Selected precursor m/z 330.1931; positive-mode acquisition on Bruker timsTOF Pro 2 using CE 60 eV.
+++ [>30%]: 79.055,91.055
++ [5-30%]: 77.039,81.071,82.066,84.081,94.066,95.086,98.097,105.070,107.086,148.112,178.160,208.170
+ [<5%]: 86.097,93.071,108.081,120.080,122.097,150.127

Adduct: [M+H]+
Formula: C17H23N5O2
Smiles: CC1(C)CN(C(=O)Cn2cnc(C#N)n2)CC2(CC3CCC2C3)O1
